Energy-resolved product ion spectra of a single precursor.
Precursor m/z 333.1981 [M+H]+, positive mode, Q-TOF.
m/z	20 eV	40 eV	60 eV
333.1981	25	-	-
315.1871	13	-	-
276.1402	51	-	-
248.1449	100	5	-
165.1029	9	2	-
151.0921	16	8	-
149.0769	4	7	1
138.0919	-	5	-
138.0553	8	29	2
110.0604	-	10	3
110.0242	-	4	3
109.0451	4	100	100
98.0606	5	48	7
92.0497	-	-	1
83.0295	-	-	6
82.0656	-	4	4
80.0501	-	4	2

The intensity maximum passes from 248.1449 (C15H19FNO+) at low energy to 109.0451 (C7H6F+) at high energy.
Which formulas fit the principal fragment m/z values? 315.1871 C19H24FN2O+, 276.1402 C16H19FNO2+, 248.1449 C15H19FNO+, 151.0921 C10H12F+, 138.0553 C7H8NO2+, 110.0604 C6H8NO+, 109.0451 C7H6F+, 98.0606 C5H8NO+
Elemental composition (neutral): C19H25FN2O2
Canonical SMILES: CC(CCc1cccc(F)c1)NC(=O)C1(C(=O)NC2CC2)CCC1
Name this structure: N1-cyclopropyl-N'1-[4-(3-fluorophenyl)butan-2-yl]cyclobutane-1,1-dicarboxamide
